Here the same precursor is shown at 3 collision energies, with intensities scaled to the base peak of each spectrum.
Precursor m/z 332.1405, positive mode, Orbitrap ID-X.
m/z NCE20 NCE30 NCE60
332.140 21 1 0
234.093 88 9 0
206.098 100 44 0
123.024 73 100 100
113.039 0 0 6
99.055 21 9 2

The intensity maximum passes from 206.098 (C12H13FNO+) at low energy to 123.024 (C7H4FO+) at high energy.
- PRECURSOR_TYPE: [M+H]+
- So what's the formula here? C17H18FN3O3
- SMILES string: Cc1cc(NC(=O)C2CCN(C(=O)c3ccccc3F)CC2)no1
- Give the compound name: 1-(2-fluorobenzoyl)-N-(5-methyl-1,2-oxazol-3-yl)piperidine-4-carboxamide
